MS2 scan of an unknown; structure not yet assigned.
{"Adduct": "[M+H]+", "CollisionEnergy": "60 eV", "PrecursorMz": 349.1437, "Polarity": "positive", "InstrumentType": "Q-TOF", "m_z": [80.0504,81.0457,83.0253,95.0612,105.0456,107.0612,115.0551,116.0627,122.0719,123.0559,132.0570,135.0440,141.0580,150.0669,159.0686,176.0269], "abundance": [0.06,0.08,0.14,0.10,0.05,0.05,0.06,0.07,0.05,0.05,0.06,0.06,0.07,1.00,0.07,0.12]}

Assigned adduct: [M+H]+. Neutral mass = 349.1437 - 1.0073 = 348.1364 Da.
Of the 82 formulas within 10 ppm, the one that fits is C17H21ClN4O2 (+3.2 ppm, RDBE 9).
Fragment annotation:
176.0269 C10H7ClN+, loss of C7H15N3O2
150.0669 C7H8N3O+, loss of C10H14ClNO
141.0580 C10H7N+, loss of C7H15ClN3O2
116.0627 C9H8+, loss of C8H14ClN4O2
115.0551 C9H7+, loss of C8H15ClN4O2
95.0612 C5H7N2+, loss of C12H15ClN2O2
83.0253 C3H3N2O+, loss of C14H19ClN2O
81.0457 C4H5N2+, loss of C13H17ClN2O2
80.0504 C5H6N+, loss of C12H16ClN3O2
Portions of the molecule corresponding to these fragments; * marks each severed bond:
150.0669 *CCc1cc(NC(*)=O)n(C)n1
95.0612 *Cc1cc(*)n(C)n1
81.0457 *c1cc(*)n(C)n1
Correct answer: n1(C)nc(CCOC)cc1NC(=O)N1CCc2cc(Cl)ccc2C1 with formula C17H21ClN4O2
